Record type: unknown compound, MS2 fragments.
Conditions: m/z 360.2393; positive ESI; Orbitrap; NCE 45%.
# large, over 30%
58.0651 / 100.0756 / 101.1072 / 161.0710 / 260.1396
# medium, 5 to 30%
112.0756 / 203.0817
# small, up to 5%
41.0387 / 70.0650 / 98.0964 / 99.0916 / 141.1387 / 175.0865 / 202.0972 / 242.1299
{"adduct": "[M+H]+", "formula": "C19H29N5O2", "smiles": "Cc1[nH]c(=O)c(C#N)c(C)c1CCC(=O)NCC(C)N1CCN(C)CC1"}
